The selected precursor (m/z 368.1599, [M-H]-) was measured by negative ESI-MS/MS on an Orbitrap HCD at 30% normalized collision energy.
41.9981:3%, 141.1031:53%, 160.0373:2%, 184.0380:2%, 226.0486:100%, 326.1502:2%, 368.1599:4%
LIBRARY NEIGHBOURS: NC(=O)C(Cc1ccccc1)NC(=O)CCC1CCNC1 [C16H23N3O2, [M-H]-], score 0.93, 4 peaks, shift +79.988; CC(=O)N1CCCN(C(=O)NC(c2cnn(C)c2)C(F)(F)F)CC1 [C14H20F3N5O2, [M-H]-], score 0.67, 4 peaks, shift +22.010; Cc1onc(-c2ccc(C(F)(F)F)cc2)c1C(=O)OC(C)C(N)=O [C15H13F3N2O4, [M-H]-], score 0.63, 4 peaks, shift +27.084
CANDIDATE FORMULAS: C13H28FN5O2S2 (+0.9 ppm), C18H22F3N3O2 (+2.1 ppm), C12H24F5N3O4 (-4.1 ppm); 35 CHNOPSFCl formulas within 5 ppm
FORMULA: C18H22F3N3O2
GROUPS: amide, lactam, secondary amine, benzene ring, pyrrolidine, trifluoromethyl
SMILES: c1(C(F)(F)F)cccc(N2CC(NC(=O)CCC3CCNC3)CC2=O)c1
NAME: N-{5-oxo-1-[3-(trifluoromethyl)phenyl]pyrrolidin-3-yl}-3-(pyrrolidin-3-yl)propanamide
